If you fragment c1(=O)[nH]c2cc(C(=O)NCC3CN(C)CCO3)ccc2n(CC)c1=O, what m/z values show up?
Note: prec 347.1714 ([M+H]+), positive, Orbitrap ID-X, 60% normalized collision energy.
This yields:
质荷比	相对强度
58.065	3
70.065	3
86.096	4
105.044	10
114.091	7
133.039	6
143.037	4
145.028	5
151.050	27
161.034	56
161.071	5
179.045	5
179.081	8
189.029	100
189.066	21
217.061	61
